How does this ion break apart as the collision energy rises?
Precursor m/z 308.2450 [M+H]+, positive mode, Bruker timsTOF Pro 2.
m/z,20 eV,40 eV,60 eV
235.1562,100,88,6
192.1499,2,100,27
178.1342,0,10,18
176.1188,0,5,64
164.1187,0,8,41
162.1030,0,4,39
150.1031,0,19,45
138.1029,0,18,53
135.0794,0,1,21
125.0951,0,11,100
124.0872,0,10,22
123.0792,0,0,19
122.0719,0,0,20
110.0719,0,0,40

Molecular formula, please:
C16H29N5O
What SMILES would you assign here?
CC(C)c1nc(CC2CCN(C(=O)N(C)C(C)C)CC2)n[nH]1
